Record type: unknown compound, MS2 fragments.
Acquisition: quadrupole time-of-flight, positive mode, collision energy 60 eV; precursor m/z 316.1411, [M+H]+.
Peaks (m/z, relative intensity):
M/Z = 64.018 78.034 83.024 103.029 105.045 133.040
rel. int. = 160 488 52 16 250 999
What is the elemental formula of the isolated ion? C15H18N5O3+. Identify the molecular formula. C15H17N5O3. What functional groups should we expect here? amide; nitrile; morpholine. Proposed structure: Cc1noc(C2CN(C(=O)c3ccc(C#N)n3C)CC(C)O2)n1.
